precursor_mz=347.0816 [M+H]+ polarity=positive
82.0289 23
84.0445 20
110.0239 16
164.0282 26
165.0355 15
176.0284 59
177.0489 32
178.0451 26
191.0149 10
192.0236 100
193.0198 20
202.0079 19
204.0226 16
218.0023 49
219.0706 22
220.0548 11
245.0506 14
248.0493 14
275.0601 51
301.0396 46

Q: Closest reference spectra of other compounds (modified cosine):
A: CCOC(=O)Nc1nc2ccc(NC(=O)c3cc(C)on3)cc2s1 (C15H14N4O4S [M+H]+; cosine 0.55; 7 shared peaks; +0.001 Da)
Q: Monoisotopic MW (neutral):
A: 346.0736
Q: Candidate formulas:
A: C15H14N4O4S (+2.2 ppm), C12H18ClF3N2O2S (+3.9 ppm), C22H15ClO2 (-5.0 ppm), C21H9F3N2 (+7.3 ppm), C14H13F3N2O5 (-9.6 ppm); 112 CHNOPSFCl formulas within 10 ppm
Q: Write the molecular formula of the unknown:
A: C15H14N4O4S
Q: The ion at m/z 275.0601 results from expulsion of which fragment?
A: C3H4O2
Q: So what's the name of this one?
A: ethyl N-[6-(3-methyl-1,2-oxazole-5-amido)-1,3-benzothiazol-2-yl]carbamate
Q: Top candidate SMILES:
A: CCOC(=O)Nc1nc2ccc(NC(=O)c3cc(C)no3)cc2s1
Q: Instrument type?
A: Bruker timsTOF Pro 2
Q: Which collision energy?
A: 40 eV
Q: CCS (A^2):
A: 186.8
